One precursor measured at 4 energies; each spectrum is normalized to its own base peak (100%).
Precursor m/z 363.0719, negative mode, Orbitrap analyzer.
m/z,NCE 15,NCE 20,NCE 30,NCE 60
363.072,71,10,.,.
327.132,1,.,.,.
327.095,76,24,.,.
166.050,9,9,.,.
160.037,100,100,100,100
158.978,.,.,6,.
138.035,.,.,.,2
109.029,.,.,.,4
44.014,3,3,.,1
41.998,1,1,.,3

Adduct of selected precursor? [M+Cl]-. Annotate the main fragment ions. 327.095 C15H14F3N2O3-; 160.037 C7H5F3N-. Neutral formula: C15H15F3N2O3. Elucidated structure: O=C(NCCC(O)c1ccco1)Nc1ccc(C(F)(F)F)cc1.
